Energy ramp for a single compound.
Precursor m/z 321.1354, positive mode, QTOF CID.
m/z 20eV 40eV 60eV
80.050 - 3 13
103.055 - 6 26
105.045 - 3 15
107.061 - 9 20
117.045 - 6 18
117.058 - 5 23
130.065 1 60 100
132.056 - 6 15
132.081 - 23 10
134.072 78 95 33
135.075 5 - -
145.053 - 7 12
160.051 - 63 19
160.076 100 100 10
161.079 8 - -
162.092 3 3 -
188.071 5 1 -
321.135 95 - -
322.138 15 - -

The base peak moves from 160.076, C10H10NO+, at the lowest energy to 130.065, C9H8N+, at the highest.
Adduct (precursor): [M+H]+. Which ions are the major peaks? 160.076 C10H10NO+, 160.051 C8H6N3O+, 134.072 C7H8N3+, 132.081 C9H10N+, 132.056 C7H6N3+, 130.065 C9H8N+, 117.058 C8H7N+, 117.045 C7H5N2+. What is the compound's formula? C18H16N4O2. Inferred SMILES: COc1cccc2[nH]cc(CC(=O)Nc3cccc4cn[nH]c34)c12.
